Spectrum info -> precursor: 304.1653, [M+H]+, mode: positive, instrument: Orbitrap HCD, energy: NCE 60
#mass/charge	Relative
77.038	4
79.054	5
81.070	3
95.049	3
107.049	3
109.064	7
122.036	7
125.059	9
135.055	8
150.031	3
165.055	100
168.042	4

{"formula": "C16H21N3O3", "smiles": "COc1ccc(OC)c(C(=O)Nc2cc(C)nn2C(C)C)c1"}
